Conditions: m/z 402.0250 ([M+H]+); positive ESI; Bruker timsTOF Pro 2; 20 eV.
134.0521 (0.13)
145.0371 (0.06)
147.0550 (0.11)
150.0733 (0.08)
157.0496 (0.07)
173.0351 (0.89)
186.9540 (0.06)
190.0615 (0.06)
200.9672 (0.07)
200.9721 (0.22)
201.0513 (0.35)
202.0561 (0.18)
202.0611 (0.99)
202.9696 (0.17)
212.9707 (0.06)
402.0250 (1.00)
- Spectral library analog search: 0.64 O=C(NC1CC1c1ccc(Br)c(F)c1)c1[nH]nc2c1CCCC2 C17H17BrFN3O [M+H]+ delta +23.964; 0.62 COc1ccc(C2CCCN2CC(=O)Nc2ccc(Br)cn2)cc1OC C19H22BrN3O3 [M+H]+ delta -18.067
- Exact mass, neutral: 401.0175
- Composition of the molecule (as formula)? C18H13BrFN3O2
- Structure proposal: O=C(NC1CC1c1ccc(Br)c(F)c1)c1n[nH]c(=O)c2ccccc12
